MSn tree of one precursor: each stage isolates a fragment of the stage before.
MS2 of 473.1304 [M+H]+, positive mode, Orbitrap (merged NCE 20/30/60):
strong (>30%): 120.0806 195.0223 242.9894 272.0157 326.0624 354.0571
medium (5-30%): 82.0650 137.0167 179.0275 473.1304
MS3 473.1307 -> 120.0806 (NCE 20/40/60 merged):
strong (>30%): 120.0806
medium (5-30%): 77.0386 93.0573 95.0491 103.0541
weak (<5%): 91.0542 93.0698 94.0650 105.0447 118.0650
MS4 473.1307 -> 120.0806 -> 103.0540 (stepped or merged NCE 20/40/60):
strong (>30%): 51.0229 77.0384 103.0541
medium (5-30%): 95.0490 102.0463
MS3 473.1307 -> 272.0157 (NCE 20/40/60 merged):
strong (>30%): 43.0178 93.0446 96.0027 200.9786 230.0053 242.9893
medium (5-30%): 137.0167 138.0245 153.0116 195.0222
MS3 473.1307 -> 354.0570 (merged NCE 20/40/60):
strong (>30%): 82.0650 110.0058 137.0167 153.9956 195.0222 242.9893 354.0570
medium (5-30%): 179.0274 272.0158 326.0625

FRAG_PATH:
C22H25N4O4S2+ -(C14H15N3O4S2)-> C8H10N+ -(H3N)-> C8H7+
C22H25N4O4S2+ -(C13H15NO)-> C9H10N3O3S2+
C22H25N4O4S2+ -(C8H9N)-> C14H16N3O4S2+
1. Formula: C22H24N4O4S2
2. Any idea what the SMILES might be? Cc1nc(-c2cc(S(=O)(=O)N3CCC(C(=O)N4CCc5ccccc54)CC3)c(C)s2)no1
